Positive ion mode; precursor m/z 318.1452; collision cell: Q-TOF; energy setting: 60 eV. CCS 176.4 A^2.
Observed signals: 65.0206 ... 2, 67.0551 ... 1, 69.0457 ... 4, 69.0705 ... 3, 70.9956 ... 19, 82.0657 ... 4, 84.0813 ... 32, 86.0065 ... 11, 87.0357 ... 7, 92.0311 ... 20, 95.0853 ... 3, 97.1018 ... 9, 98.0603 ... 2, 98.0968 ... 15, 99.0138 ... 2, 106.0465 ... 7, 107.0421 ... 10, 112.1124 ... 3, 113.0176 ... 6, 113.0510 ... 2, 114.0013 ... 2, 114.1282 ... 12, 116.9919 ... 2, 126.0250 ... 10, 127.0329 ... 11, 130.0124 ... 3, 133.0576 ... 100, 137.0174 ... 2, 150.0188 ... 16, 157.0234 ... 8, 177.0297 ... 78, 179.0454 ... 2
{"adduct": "[M+H]+", "formula": "C14H21F2N3OS", "smiles": "CC1CCCN(C(=O)Cc2csc(NCC(F)F)n2)C1C"}
